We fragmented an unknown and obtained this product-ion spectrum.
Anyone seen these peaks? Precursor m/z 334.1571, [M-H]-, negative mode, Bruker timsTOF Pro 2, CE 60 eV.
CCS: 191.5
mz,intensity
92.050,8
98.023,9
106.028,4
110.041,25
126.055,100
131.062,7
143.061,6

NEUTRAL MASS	335.1645
PRECURSOR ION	C17H21FN3O3-
FRAGMENTS	131.062 C8H7N2-, 126.055 C6H8NO2-, 110.041 C6H5FN-, 98.023 C4H4NO2-, 92.050 C6H6N-
FORMULA	C17H22FN3O3
RDBE	8
GROUPS	carboxylic acid; amide; tertiary amine; aniline nitrogen; benzene ring; piperazine; pyrrolidine
SMILES	OC(=O)C1CCCN1CC(=O)N1CCN(c2ccccc2F)CC1
